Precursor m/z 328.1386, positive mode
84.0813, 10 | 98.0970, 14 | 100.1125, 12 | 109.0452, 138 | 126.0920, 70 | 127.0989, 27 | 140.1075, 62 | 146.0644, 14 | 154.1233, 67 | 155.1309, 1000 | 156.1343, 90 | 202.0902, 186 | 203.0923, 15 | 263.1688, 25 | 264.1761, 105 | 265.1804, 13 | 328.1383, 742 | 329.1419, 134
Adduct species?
[M+H]+
Formula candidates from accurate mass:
C13H23F2NO4S (-0.8 ppm), C10H22ClN5O5 (+1.2 ppm), C16H22FNO3S (+2.7 ppm), C11H23ClFN5OS (+5.3 ppm); 39 CHNOPSFCl formulas within 10 ppm
Composition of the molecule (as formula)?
C16H22FNO3S
Main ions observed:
155.1309 C9H17NO+, 154.1233 C9H16NO+, 140.1075 C8H14NO+, 126.0920 C7H12NO+, 109.0452 C7H6F+
Structure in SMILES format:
CC1CCN(C(=O)C(C)S(=O)(=O)Cc2cccc(F)c2)CC1
MS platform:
Bruker timsTOF Pro 2
CE:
20 eV
Collision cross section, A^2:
165.4
